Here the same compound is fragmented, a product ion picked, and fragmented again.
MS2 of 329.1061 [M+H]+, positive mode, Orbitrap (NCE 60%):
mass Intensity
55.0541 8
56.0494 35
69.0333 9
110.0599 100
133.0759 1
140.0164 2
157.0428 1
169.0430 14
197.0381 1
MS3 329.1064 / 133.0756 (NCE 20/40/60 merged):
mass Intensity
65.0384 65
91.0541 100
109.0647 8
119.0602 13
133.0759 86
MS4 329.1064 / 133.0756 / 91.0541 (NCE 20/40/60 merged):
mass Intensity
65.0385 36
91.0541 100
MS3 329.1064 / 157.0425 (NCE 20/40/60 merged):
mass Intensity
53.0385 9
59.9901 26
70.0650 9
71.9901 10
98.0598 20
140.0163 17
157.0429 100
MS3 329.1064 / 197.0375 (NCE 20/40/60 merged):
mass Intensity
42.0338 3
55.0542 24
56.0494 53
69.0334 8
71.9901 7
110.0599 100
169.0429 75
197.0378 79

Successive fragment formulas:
C16H17N4O2S+, minus C8H8N2O2S gives C8H9N2+, minus CH2N2 gives C7H7+
C16H17N4O2S+, minus C10H8N2O gives C6H9N2OS+
Question: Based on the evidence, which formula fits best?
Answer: C16H16N4O2S
Question: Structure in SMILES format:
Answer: Cc1ccc(-c2noc(CSc3nc(=O)c(C)c(C)[nH]3)n2)cc1
